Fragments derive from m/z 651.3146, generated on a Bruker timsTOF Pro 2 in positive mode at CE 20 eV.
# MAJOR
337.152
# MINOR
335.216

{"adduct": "[2M+Na]+", "formula": "C18H22N2O3"}
